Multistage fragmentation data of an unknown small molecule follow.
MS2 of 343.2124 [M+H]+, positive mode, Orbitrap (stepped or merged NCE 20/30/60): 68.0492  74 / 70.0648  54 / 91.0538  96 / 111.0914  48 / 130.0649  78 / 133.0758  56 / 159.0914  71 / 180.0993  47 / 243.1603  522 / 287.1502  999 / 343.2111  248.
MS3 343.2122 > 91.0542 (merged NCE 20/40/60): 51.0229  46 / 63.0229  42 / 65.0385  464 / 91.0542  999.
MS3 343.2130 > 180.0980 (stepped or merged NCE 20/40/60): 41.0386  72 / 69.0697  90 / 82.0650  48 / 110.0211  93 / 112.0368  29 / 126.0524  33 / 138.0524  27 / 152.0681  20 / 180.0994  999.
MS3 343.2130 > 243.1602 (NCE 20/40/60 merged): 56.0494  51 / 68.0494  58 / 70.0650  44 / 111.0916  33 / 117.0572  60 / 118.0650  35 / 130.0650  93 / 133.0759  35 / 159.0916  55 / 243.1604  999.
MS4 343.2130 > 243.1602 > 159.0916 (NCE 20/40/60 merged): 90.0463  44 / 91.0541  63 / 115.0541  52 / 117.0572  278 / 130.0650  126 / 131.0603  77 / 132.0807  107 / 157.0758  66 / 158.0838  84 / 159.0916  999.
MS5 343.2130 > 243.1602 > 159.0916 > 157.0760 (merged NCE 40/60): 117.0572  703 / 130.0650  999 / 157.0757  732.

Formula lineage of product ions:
C19H27N4O2+ -(C5H8O2)-> C14H19N4+ -(C4H8N2)-> C10H11N2+ -(H2)-> C10H9N2+
1. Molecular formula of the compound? C19H26N4O2
2. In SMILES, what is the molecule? Cc1cc(N2CCN(C(=O)OC(C)(C)C)CC2)n(-c2ccccc2)n1
